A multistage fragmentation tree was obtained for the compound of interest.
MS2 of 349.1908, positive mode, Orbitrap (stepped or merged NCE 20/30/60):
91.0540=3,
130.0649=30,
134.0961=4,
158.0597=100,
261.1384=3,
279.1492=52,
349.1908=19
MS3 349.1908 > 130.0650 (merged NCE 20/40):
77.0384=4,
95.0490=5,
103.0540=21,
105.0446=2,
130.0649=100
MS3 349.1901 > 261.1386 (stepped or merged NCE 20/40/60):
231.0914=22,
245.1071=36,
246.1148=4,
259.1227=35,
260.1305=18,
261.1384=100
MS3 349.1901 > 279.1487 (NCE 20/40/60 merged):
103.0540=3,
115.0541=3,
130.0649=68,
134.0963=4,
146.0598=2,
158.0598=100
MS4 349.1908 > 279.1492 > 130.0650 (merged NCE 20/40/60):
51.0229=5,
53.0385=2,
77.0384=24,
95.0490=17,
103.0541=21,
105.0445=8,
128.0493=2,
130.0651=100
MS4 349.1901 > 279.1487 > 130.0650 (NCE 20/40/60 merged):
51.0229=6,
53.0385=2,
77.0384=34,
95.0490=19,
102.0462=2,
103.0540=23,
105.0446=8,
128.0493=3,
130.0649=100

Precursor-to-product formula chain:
C22H25N2O2+ -(C13H17NO2)-> C9H8N+
C22H25N2O2+ -(C4H8O2)-> C18H17N2+
C22H25N2O2+ -(C4H6O)-> C18H19N2O+ -(C9H11NO)-> C9H8N+
C22H25N2O2+ -(C4H6O)-> C18H19N2O+ -(C9H11NO)-> C9H8N+
1. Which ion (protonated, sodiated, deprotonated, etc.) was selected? [M+H]+
2. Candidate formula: C22H24N2O2
3. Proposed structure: CCCC(=O)N(Cc1cc2ccccc2[nH]c1=O)c1ccc(C)c(C)c1
